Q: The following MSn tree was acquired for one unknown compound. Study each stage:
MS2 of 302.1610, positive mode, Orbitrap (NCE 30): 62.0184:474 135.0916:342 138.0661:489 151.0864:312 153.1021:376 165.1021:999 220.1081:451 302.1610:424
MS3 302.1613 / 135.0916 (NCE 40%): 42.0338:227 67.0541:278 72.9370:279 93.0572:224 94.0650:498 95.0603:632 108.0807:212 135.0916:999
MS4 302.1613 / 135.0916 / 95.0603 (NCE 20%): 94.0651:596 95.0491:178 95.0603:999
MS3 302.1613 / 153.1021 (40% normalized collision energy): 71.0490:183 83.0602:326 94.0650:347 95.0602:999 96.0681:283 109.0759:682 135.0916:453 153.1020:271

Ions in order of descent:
C15H20N5O2+, minus C7H9N3O2 gives C8H11N2+, minus C3H4 gives C5H7N2+
C15H20N5O2+, minus C7H7N3O gives C8H13N2O+
Adduct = [M+H]+
Formula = C15H19N5O2
Smiles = C(=O)(NCC1(c2cnn(C)c2)CCCO1)c1ccnnc1C
